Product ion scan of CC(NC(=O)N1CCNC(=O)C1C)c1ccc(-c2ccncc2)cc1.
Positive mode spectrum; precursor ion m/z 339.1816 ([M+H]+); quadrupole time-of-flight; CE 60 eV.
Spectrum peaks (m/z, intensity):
155.0735 : 999 = C11H9N+ / 182.0952 : 804 = C13H12N+ / 181.0765 : 287 = C12H9N2+ / 225.1027 : 152 = C14H13N2O+ / 154.0658 : 80 = C11H8N+ / 167.0738 : 28 = C12H9N+
Collision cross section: 194.7
